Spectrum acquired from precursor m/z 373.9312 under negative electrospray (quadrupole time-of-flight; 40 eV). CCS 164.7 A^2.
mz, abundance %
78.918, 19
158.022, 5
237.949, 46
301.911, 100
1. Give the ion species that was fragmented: [M-H]-
2. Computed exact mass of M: 374.9388
3. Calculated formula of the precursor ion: C10H8BrF3NO4S-
4. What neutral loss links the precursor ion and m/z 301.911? C3H4O2
5. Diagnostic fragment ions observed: 78.918 = bromide
6. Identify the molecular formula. C10H9BrF3NO4S
7. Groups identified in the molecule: carboxylic acid, sulfonamide, benzene ring, trifluoromethyl, aryl bromide
8. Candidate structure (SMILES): O=C(O)CCNS(=O)(=O)c1cc(Br)cc(C(F)(F)F)c1
